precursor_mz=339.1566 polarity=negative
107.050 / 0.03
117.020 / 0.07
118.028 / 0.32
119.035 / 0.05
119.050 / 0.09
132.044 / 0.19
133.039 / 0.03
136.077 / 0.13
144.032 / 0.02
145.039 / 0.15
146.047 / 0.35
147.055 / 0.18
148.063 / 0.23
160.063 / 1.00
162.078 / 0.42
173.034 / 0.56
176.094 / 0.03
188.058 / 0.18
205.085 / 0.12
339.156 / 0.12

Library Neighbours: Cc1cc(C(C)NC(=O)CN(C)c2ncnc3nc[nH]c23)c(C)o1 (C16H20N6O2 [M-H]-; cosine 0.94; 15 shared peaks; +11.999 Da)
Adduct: [M-H]-
Formula: C17H20N6O2
Fragments: 162.078 C7H8N5-; 160.063 C7H6N5-; 148.063 C6H6N5-; 146.047 C6H4N5-; 132.044 C8H6NO-
Smiles: c1(N(C)CC(=O)NCCc2ccccc2OC)ncnc2nc[nH]c12
Instrument: Bruker timsTOF Pro 2
Collision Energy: 40 eV
Ccs: 172.5
